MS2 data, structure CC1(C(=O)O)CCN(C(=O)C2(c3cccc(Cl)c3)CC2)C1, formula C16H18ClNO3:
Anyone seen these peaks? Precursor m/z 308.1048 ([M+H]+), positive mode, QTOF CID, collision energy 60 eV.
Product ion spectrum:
HIGH [above 30% of base peak]: m/z 116.063 [C9H8+],115.055 [C9H7+]
MID [5-30%]: m/z 125.016 [C7H6Cl+]
LOW [below 5%]: m/z 151.032 [C9H8Cl+],149.016 [C9H6Cl+],89.039 [C7H5+],84.081 [C5H10N+]
Ion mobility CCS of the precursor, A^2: 169.8
